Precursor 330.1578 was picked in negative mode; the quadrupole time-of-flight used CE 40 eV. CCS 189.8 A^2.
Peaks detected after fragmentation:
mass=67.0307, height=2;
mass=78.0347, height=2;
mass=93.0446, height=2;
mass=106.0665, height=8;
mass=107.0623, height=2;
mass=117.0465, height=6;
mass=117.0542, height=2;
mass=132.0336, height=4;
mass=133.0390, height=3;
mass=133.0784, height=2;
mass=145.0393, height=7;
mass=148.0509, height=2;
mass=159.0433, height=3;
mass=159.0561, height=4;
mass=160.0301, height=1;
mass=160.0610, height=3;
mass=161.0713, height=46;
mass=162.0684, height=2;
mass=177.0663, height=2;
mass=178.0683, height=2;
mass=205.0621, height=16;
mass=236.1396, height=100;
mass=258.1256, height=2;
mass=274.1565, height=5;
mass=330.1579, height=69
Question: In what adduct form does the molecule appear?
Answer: [M-H]-
Question: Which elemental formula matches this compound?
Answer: C16H21N5O3
Question: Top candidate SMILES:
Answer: CCc1c(C(=O)N2CC(C)OC(C)C2)cnn1-c1ccc(=O)[nH]n1
Question: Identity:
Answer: 6-[4-(2,6-dimethylmorpholine-4-carbonyl)-5-ethyl-1H-pyrazol-1-yl]-2,3-dihydropyridazin-3-one
